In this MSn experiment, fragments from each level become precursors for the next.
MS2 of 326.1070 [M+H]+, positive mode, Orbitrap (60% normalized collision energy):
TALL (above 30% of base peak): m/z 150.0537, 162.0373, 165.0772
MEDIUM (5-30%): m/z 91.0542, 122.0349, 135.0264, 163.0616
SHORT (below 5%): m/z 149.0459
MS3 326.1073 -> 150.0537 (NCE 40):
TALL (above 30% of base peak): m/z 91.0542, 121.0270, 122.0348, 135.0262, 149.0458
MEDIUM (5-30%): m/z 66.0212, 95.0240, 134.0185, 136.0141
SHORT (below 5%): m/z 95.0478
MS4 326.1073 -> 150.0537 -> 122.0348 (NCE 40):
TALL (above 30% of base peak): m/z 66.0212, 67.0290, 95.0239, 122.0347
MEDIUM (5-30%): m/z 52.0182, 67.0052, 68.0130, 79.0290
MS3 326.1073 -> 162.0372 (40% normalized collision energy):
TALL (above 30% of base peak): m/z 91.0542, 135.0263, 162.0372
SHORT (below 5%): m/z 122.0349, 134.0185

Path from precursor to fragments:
C16H16N5OS+ -(C10H10NS)-> C6H6N4O+ -(CH2N)-> C5H4N3O+
C16H16N5OS+ -(C7H8N4O)-> C9H8NS+
Q: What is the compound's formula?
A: C16H15N5OS
Q: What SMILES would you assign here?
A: CN(C)c1ncc(NC(=O)c2nc(-c3ccccc3)cs2)cn1
